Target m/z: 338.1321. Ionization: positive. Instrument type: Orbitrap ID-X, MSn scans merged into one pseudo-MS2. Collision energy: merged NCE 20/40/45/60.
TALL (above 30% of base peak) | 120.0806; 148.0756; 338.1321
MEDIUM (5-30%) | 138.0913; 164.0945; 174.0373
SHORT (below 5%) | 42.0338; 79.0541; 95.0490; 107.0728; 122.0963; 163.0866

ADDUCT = [M+H]+
FORMULA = C19H19N3OS
FRAGMENTS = 174.0373 C10H8NS+, 148.0756 C9H10NO+, 120.0806 C8H10N+
SMILES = CN(C)c1cccc(C(=O)NCc2cncc(-c3cccs3)c2)c1
